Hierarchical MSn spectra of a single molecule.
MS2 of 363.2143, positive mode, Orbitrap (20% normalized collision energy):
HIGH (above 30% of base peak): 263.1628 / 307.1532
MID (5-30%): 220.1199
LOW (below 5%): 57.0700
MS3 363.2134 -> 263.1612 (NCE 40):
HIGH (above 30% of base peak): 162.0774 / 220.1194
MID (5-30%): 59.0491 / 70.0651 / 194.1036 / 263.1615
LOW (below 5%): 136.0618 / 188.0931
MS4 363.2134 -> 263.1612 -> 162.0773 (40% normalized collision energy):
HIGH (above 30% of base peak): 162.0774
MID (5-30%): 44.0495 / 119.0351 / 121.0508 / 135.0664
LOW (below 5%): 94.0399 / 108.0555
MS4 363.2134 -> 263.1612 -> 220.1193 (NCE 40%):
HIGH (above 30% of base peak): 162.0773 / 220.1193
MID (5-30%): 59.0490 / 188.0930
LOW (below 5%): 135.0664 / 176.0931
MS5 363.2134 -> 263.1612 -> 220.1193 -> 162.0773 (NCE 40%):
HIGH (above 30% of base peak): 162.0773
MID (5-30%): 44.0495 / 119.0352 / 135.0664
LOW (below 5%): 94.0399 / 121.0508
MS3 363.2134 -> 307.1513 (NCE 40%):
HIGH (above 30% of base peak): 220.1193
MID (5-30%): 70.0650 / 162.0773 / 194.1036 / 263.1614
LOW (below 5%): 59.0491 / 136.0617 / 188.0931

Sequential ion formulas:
C17H27N6O3+ -(C5H8O2)-> C12H19N6O+ -(C5H11NO)-> C7H8N5+
C17H27N6O3+ -(C5H8O2)-> C12H19N6O+ -(C2H5N)-> C10H14N5O+ -(C3H6O)-> C7H8N5+
C17H27N6O3+ -(C4H8)-> C13H19N6O3+
Question: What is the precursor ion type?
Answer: [M+H]+
Question: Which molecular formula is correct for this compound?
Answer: C17H26N6O3
Question: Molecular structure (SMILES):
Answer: COCCn1cnc2c(N3CCN(C(=O)OC(C)(C)C)CC3)ncnc21
